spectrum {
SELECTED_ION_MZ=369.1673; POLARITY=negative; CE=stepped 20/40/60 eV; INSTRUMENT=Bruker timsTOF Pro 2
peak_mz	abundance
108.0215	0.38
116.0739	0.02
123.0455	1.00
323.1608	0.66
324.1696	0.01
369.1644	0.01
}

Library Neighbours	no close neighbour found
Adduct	[M+HCOO]-
Formula	C16H24N2O5
Precursor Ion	C17H25N2O7-
Fragments	323.1608 C16H23N2O5-; 123.0455 C7H7O2-; 108.0215 C6H4O2-
Smiles	COc1cccc(OC(C)CNC(=O)N2CCOC(CO)C2)c1
Name	2-(hydroxymethyl)-N-[2-(3-methoxyphenoxy)propyl]morpholine-4-carboxamide
